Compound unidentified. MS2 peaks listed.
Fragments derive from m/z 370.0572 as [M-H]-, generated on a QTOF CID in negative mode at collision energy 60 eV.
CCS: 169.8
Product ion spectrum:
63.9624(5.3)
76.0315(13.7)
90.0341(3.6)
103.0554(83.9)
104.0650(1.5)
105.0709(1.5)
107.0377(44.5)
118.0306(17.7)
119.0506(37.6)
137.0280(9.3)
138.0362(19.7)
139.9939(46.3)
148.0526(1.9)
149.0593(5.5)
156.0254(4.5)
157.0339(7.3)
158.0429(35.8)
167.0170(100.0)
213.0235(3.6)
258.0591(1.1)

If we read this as [M-H]-, the neutral should be 370.0572 + 1.0073 = 371.0645 Da.
Of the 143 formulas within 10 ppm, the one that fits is C16H15F2NO5S (+1.6 ppm, RDBE 9).
Annotated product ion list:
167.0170 C8H7O2S-, loss of C8H7F2NO3
158.0429 C7H6F2NO-, loss of C9H8O4S
139.9939 C6H4O2S-, loss of C10H10F2NO3
138.0362 C7H5FNO-, loss of C9H9FO4S
119.0506 C8H7O-, loss of C8H7F2NO4S
107.0377 C6H5NO-, loss of C10H9F2O4S
103.0554 C8H7-, loss of C8H7F2NO5S
Which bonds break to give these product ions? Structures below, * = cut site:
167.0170 *CCc1ccc(S(*)(=O)=O)cc1
158.0429 *Nc1ccc(OC(F)F)cc1
139.9939 *c1ccc(S(*)(=O)=O)cc1
107.0377 *Nc1ccc(O*)cc1
Annotation: O=C(O)CCc1ccc(S(=O)(=O)Nc2ccc(OC(F)F)cc2)cc1, C16H15F2NO5S
